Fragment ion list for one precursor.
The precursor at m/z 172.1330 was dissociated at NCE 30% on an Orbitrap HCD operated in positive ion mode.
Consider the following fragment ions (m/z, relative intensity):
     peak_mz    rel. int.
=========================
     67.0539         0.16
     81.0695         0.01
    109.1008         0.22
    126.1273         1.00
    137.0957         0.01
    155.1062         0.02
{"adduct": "[M+H]+", "neutral_mass": "171.1259", "precursor_ion": "C9H18NO2+", "fragments": "126.1273 C8H16N+; 109.1008 C8H13+; 67.0539 C5H7+", "neutral_losses": "CH2O2 (formic acid (or H2O + CO)) to 126.1273", "formula": "C9H17NO2", "rdbe": "2", "class": "Organic acids and derivatives > Carboxylic acids and derivatives", "groups": "carboxylic acid, primary amine", "smiles": "CCC1CCC(N)(C(=O)O)CC1"}
